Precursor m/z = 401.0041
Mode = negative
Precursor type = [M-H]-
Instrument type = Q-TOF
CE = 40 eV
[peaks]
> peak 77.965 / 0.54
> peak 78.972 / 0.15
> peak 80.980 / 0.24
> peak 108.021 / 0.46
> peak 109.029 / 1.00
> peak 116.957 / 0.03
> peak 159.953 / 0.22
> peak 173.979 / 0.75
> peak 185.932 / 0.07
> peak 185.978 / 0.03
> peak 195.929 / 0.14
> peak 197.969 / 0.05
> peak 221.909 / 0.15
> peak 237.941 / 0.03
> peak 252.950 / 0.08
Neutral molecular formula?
C15H15ClN2O5S2
SMILES:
CN(CC1COc2ccccc2O1)C(=O)c1cc(Cl)sc1S(N)(=O)=O
Compound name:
5-chloro-N-[(2,3-dihydro-1,4-benzodioxin-2-yl)methyl]-N-methyl-2-sulfamoylthiophene-3-carboxamide
